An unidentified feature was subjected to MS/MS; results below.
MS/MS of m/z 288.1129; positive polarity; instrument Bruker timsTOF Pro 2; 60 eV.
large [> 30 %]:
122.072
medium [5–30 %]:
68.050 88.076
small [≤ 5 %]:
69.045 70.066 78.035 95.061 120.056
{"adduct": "[M+H]+", "formula": "C10H17N5O3S", "smiles": "O=S(=O)(NC1CCCn2ncnc21)N1CCOCC1"}
